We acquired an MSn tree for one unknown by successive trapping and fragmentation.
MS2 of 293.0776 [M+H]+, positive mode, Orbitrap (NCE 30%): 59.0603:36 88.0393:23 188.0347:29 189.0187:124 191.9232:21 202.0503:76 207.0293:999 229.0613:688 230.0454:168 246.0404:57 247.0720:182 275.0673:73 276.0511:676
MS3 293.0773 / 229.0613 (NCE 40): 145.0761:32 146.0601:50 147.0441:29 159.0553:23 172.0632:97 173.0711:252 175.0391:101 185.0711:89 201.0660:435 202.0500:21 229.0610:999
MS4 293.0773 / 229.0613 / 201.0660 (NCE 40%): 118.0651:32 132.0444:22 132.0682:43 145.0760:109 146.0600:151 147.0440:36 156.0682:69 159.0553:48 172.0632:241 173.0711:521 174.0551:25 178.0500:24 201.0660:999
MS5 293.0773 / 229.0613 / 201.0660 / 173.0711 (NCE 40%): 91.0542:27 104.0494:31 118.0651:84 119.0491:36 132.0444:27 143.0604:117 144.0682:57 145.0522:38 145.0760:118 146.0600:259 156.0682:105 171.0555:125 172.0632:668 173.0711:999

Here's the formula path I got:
C13H13N2O6+, minus CH4O3 gives C12H9N2O3+, minus CO gives C11H9N2O2+, minus CO gives C10H9N2O+
Question: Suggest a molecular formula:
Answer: C13H12N2O6
Question: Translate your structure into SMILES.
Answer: NC(CNC(=O)c1cc2ccc(O)cc2oc1=O)C(=O)O
Question: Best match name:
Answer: HADA
